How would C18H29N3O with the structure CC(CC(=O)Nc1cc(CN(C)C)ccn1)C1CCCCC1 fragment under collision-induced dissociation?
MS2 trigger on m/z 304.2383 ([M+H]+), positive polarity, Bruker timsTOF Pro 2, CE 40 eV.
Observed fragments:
69.071/26 <C5H9+>;78.035/52 <C5H4N+>;79.055/32 <C6H7+>;81.071/31 <C6H9+>;93.070/58 <C7H9+>;95.061/976 <C5H7N2+>;107.061/156 <C6H7N2+>;107.086/42 <C8H11+>;108.068/65 <C6H8N2+>;109.076/60 <C6H9N2+>;109.102/157 <C8H13+>;121.076/30 <C7H9N2+>;135.117/95 <C10H15+>;152.119/999 <C8H14N3+>;178.134/30 <C10H16N3+>;247.181/54 <C15H23N2O+>;304.238/24 <C18H30N3O+>
Ion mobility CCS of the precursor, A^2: 186.9
